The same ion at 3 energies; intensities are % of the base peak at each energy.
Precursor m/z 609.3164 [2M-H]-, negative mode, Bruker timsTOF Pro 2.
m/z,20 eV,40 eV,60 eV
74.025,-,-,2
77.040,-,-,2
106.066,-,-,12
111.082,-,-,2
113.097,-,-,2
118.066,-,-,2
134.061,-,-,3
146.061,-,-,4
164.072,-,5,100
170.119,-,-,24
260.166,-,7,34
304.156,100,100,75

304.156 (C17H22NO4-) is most intense at low collision energy but is overtaken by 164.072 (C9H10NO2-) at high collision energy.
Fragments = 304.156 C17H22NO4-, 260.166 C16H22NO2-, 170.119 C9H16NO2-, 164.072 C9H10NO2-, 106.066 C7H8N-
Formula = C17H23NO4
Smiles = C1CCCC(C)C1OCC(=O)NCc1cccc(C(=O)O)c1
